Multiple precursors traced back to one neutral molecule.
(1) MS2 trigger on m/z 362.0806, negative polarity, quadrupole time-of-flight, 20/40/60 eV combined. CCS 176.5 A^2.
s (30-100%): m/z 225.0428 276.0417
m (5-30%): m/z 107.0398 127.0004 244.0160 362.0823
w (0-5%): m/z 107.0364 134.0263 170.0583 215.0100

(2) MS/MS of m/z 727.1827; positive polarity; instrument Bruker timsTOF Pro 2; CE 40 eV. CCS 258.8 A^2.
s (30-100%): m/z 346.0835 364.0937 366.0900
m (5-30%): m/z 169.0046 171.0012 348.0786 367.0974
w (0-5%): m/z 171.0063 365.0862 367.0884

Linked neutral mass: 363.0879 from 362.0806 as [M-H]-; 363.0877 from 727.1827 as [2M+H]+
Q: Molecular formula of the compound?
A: C18H18ClNO5
Q: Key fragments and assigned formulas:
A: from the [M-H]- precursor, 134.0263 C7H4NO2-, 107.0398 C6H5NO-
Q: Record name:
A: 4-[4-(2-chloro-6-methoxybenzamido)phenoxy]butanoic acid
Q: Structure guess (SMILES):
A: COc1cccc(Cl)c1C(=O)Nc1ccc(OCCCC(=O)O)cc1
